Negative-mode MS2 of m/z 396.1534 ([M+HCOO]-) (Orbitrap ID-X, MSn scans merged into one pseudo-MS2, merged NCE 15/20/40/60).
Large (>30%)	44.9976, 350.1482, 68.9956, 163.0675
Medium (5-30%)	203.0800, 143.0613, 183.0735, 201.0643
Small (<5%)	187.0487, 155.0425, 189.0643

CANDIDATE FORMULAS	C17H31Cl2NS (-0.7 ppm), C18H20F3N3O (-1.9 ppm), C13H18FN9O2 (-4.4 ppm); 24 CHNOPSFCl formulas within 5 ppm
FORMULA	C18H20F3N3O
FRAGMENTS	350.1482 C18H19F3N3O-; 203.0800 C9H10F3N2-; 201.0643 C9H8F3N2-; 187.0487 C8H6F3N2-; 183.0735 C9H9F2N2-; 163.0675 C9H8FN2-; 143.0613 C9H7N2-; 68.9956 CF3-
SMILES	O=C(Cn1nc(C(F)(F)F)c2c1CCCC2)NCCc1ccccc1
